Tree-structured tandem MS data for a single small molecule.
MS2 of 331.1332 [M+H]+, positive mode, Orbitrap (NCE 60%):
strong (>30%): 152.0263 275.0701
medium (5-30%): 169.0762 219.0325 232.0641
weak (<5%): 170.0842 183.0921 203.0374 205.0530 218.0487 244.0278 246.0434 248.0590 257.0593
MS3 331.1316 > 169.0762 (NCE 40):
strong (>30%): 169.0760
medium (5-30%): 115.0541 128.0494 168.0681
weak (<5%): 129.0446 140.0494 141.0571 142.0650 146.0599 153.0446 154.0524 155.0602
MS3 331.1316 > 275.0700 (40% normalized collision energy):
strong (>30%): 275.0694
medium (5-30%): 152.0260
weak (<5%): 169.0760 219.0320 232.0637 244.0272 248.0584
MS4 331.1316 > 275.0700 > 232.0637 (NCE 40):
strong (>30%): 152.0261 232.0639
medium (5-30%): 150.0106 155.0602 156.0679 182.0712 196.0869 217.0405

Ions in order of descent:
C17H20ClN4O+ -(C4H8)-> C13H12ClN4O+ -(CHNO)-> C12H11ClN3+
1. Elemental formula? C17H19ClN4O
2. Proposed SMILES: c1(-n2nc3c(OCCCC)nnc(C)c3c2C)ccccc1Cl
